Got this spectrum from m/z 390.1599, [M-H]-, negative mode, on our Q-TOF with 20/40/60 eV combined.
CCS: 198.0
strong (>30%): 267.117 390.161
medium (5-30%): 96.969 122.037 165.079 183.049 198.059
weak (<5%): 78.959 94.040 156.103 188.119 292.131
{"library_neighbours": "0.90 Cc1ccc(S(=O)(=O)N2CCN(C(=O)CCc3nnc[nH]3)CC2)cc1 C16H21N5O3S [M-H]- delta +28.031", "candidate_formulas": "C18H25N5O3S (-1.6 ppm), C20H26ClN3O3 (+2.3 ppm), C13H31FN3O5PS (-8.8 ppm); 100 CHNOPSFCl formulas within 10 ppm", "formula": "C18H25N5O3S", "fragments": "267.117 C13H19N2O2S-, 183.049 C9H11O2S-, 122.037 C5H4N3O-", "smiles": "CCCc1ccc(S(=O)(=O)N2CCN(C(=O)CCc3nnc[nH]3)CC2)cc1"}
